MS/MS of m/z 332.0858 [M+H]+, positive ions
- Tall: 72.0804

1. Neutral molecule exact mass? 331.0798
2. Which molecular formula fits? C18H18ClNOS
3. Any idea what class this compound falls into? Benzothiepins / Dibenzothiepins
4. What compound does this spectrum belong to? zotepine
5. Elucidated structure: C1(OCCN(C)C)=Cc2ccccc2Sc2ccc(Cl)cc21
6. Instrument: Orbitrap ID-X
7. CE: NCE 20%
